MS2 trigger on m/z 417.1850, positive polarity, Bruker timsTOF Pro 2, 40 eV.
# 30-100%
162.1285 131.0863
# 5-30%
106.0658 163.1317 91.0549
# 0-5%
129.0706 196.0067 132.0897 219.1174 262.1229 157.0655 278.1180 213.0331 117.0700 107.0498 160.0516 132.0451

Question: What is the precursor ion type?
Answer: [M+H]+
Question: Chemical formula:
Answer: C22H28N2O4S
Question: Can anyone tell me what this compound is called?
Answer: 2-hydroxy-N-({4-[(2-methylpropyl)sulfamoyl]phenyl}methyl)-1,2,3,4-tetrahydronaphthalene-2-carboxamide
Question: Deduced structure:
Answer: CC(C)CNS(=O)(=O)c1ccc(CNC(=O)C2(O)CCc3ccccc3C2)cc1
